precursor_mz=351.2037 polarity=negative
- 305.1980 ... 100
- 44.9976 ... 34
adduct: [M+HCOO]-
neutral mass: 306.2056
formula: C16H26N4O2
fragments: 305.1980 C16H25N4O2-
smiles: Cc1nc2c([nH]1)CC(C(=O)NCCCN1CCOCC1)CC2
instrument: Orbitrap ID-X
collision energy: 20% (normalized)
